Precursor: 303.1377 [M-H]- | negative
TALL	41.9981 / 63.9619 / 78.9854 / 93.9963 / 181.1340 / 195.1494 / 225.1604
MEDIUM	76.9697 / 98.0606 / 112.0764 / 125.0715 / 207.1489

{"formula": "C13H24N2O4S", "fragments": "195.1494 C11H19N2O-; 181.1340 C10H17N2O-; 93.9963 CH4NO2S-; 78.9854 CH3O2S-; 41.9981 CNO-", "diagnostic_ions": "41.9981 = cyanate", "smiles": "CC1CC(C(=O)NC2CCCN(S(C)(=O)=O)C2)CCO1", "instrument": "Orbitrap ID-X", "collision_energy": "NCE 60%"}
